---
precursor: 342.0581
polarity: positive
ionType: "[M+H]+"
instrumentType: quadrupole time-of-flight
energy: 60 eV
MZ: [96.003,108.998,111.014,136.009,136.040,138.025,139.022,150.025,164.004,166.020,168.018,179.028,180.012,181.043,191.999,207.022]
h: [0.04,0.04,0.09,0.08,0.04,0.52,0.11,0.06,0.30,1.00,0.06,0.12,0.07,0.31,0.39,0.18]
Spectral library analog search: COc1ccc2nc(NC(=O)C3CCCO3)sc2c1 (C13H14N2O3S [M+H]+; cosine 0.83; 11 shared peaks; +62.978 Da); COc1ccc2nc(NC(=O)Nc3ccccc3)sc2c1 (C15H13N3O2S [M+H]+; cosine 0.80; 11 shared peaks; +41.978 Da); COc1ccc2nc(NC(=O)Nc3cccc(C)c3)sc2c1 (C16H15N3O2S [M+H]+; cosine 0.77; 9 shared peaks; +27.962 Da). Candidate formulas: C13H7N7O5 (-0.1 ppm), C13H15N3O4S2 (+1.2 ppm), C12H17ClFNO5S (+2.4 ppm), C18H10ClF2N3 (-6.8 ppm), C9H17ClN5O3PS (+8.8 ppm); 102 CHNOPSFCl formulas within 10 ppm. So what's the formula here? C13H15N3O4S2. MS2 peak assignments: 191.999 C8H4N2O2S+; 181.043 C8H9N2OS+; 166.020 C7H6N2OS+; 164.004 C7H4N2OS+; 138.025 C6H6N2S+. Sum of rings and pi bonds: 8. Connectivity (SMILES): COc1ccc2nc(NC(=O)NC3CCS(=O)(=O)C3)sc2c1.
